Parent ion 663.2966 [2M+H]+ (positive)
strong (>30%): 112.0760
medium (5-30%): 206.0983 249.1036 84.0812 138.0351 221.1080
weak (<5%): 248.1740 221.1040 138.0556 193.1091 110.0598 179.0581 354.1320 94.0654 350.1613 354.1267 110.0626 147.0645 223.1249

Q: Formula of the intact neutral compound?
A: C16H18FN5O2
Q: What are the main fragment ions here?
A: 249.1036 C13H14FN2O2+, 221.1080 C12H14FN2O+, 138.0351 C7H5FNO+, 112.0760 C6H10NO+, 84.0812 C5H10N+
Q: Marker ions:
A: 84.0812 = tetrahydropyridinium (piperidine type)
Q: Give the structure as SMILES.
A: C1(C(=O)Nc2cccc(F)c2)CCN(C(=O)Nc2cn[nH]c2)CC1
Q: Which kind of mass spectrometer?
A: Bruker timsTOF Pro 2
Q: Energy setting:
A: 60 eV
Q: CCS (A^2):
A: 246.8
